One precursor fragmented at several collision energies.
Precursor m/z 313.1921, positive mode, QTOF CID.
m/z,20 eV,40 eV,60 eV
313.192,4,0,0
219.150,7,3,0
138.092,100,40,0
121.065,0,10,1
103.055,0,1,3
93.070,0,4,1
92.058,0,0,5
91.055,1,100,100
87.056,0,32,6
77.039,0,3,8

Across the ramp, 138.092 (C8H12NO+) is the base peak at the low end and 91.055 (C7H7+) at the high end.
Adduct: [M+H]+
Fragments: 138.092 C8H12NO+; 121.065 C8H9O+; 91.055 C7H7+; 87.056 C3H7N2O+
Formula: C19H24N2O2
Smiles: CC(CCc1ccccc1)NC(=O)NCCOc1ccccc1
